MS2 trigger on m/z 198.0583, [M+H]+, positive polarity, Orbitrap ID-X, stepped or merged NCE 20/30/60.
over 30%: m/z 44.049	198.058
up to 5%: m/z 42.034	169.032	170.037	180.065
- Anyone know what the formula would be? C9H11NO2S
- Peak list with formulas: 44.049 C2H6N+
- Structure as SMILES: CN1CCc2cc(C(=O)O)sc2C1
